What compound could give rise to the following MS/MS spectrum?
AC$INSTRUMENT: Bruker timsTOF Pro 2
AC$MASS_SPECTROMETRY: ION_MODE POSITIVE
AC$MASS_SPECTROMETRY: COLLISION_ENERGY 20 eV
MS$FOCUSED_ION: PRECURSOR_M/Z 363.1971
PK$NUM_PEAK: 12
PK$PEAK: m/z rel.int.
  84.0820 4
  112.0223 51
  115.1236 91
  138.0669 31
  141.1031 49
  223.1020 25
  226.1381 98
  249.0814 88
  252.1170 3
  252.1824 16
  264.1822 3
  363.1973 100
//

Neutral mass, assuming [M+H]+: 363.1971 - 1.0073 = 362.1898 Da.
Elemental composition C17H26N6OS (+2.6 ppm, RDBE 8), picked from 47 formulas within 10 ppm.
Candidate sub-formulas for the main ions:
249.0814 C11H13N4OS+, loss of C6H14N2
226.1381 C11H20N3S+, loss of C6H7N3O
223.1020 C10H15N4S+, loss of C7H12N2O
141.1031 C7H13N2O+, loss of C10H14N4S
138.0669 C6H8N3O+, loss of C11H19N3S
115.1236 C6H15N2+, loss of C11H12N4OS
112.0223 C5H6NS+, loss of C12H21N5O
For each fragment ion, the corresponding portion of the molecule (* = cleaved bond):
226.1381 *N1CCC(CN(C)Cc2scnc2C)C1
141.1031 *C(=O)N1CCC(CN(*)C)C1
138.0669 *C(=O)Nc1cn(C)nc1C
115.1236 *N(C)CC1CCN(*)C1
Candidate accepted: Cc1nn(C)cc1NC(=O)N1CCC(CN(C)Cc2scnc2C)C1, C17H26N6OS.
